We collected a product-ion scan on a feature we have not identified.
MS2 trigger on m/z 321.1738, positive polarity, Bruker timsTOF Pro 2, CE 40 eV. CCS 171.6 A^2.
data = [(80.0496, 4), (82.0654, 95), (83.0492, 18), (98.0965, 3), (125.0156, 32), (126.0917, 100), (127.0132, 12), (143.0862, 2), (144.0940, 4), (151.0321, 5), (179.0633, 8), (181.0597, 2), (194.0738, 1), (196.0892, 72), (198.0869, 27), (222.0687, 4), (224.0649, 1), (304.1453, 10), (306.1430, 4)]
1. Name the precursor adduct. [M+H]+
2. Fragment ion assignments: 196.0892 C11H15ClN+, 126.0917 C7H12NO+, 82.0654 C5H8N+
3. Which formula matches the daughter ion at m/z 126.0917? C7H12NO+
4. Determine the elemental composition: C18H25ClN2O
5. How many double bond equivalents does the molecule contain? 7
6. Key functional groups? amide; secondary amine; benzene ring; piperidine; pyrrolidine; aryl chloride
7. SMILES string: O=C(CC1CCNCC1)N1CCCC1Cc1ccccc1Cl
8. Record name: 1-{2-[(2-chlorophenyl)methyl]pyrrolidin-1-yl}-2-(piperidin-4-yl)ethan-1-one
